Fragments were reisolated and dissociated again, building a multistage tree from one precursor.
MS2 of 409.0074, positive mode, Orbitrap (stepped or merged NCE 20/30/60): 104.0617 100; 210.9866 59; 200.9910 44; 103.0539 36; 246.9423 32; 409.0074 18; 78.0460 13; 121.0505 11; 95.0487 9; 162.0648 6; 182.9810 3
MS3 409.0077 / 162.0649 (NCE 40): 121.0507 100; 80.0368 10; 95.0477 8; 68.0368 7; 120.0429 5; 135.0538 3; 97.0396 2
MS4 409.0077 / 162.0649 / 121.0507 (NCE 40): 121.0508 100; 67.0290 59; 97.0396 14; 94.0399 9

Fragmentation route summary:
C14H14BrN6O2S+, minus C8H8BrO2S gives C6H6N6+, minus CHN2 gives C5H5N4+
1. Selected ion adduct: [M+H]+
2. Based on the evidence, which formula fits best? C14H13BrN6O2S
3. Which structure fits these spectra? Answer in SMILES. CCc1cc(S(=O)(=O)Nc2ncnn2-c2ncccn2)ccc1Br
